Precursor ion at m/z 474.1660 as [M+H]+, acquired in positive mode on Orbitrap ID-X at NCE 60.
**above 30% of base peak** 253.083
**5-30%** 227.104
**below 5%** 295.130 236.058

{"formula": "C22H19F4N7O", "class": "Organoheterocyclic compounds > Azoles > Pyrazoles", "name": "AD80", "smiles": "CC(C)n1nc(-c2ccc(NC(=O)Nc3cc(C(F)(F)F)ccc3F)cc2)c2c(N)ncnc21"}
